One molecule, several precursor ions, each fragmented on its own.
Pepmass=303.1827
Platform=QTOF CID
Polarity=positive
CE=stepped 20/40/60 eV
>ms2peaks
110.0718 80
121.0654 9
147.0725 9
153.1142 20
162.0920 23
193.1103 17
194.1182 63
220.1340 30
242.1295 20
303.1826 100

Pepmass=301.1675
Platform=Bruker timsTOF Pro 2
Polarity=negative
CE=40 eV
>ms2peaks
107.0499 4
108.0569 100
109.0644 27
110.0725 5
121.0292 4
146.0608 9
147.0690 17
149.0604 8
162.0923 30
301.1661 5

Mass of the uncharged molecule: 302.1754 from 303.1827 as [M+H]+, 302.1748 from 301.1675 as [M-H]-.
Question: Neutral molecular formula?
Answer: C16H22N4O2
Question: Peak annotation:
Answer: from the [M-H]- precursor, 162.0923 C10H12NO-, 147.0690 C7H7N4-, 146.0608 C9H8NO-, 109.0644 C7H9O-, 108.0569 C5H6N3-
Question: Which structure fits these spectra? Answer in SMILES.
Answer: COc1cccc(C2CN(C(C)c3nc(C)n[nH]3)CCO2)c1
